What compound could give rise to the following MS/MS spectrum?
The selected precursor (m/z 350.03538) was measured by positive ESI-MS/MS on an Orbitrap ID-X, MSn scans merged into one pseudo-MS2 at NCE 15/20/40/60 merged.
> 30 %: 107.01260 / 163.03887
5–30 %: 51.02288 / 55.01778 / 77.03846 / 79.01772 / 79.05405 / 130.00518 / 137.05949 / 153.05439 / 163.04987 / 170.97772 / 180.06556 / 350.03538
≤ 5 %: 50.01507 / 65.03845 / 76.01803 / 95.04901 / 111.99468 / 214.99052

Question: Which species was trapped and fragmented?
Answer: [M+H]+
Question: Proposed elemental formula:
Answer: C15H12ClN3O3S
Question: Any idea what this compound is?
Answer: N-[(5-chloropyridin-2-yl)carbamothioyl]-2,3-dihydro-1,4-benzodioxine-6-carboxamide
Question: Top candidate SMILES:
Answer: Clc1ccc(NC(=S)NC(=O)c2ccc3c(c2)OCCO3)nc1
